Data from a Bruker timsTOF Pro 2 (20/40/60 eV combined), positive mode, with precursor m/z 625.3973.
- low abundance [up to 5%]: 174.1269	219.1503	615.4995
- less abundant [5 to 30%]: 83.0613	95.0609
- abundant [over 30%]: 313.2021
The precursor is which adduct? [2M+H]+
State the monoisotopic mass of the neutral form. 312.1950
Assigned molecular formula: C18H24N4O
Looking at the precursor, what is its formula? C36H49N8O2+
Propose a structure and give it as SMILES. Cc1[nH]ncc1CNC(=O)NC1CCC(c2ccccc2)CC1
